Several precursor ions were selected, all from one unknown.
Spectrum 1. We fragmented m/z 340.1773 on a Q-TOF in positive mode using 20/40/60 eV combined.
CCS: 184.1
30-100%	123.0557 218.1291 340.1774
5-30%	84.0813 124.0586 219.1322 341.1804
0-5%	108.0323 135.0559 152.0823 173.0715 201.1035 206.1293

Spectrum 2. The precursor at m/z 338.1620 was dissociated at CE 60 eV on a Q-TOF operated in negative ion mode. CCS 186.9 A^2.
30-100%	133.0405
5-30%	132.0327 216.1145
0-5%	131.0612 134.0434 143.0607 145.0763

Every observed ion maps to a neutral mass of 339.1700 from 340.1773 as [M+H]+, 339.1693 from 338.1620 as [M-H]-.
1. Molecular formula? C18H21N5O2
2. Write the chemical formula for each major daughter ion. from the [M-H]- precursor, 216.1145 C12H14N3O-, 133.0405 C7H5N2O-, 131.0612 C8H7N2-
3. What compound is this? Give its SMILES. CCc1cc(C(=O)N2CCC(n3c(=O)[nH]c4ccccc43)CC2)[nH]n1
